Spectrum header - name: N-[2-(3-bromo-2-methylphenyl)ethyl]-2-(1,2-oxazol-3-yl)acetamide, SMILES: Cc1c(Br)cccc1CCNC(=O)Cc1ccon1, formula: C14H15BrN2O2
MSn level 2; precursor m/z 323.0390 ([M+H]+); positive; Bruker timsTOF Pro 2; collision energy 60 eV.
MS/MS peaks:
strong (>30%): 117.0702 118.0777
medium (5-30%): 82.0293 91.0544 115.0544
weak (<5%): 103.0548 196.9966
CCS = 163.1
